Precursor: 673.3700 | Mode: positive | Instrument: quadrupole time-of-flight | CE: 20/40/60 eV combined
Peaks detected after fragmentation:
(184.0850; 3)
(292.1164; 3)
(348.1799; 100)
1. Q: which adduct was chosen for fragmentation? [2M+Na]+
2. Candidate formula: C18H23N5O
3. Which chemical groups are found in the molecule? amide, nitrile, pyridine, pyrazole
4. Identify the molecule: 1-tert-butyl-N-(2-cyanoethyl)-5-methyl-N-[(pyridin-2-yl)methyl]-1H-pyrazole-3-carboxamide
5. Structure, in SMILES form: Cc1cc(C(=O)N(CCC#N)Cc2ccccn2)nn1C(C)(C)C
